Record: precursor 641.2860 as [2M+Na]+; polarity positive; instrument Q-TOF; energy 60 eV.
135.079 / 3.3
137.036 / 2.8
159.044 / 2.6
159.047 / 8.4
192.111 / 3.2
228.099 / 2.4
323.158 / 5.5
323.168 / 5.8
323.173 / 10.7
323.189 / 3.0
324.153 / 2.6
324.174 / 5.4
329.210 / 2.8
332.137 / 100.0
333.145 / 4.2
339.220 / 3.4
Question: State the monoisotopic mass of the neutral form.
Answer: 309.1477
Question: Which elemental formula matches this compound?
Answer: C18H19N3O2
Question: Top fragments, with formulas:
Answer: 332.137 C18H19N3NaO2+
Question: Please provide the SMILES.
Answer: c12cc(C)ccc1oc(C(=O)N1CCCC1c1cnn(C)c1)c2
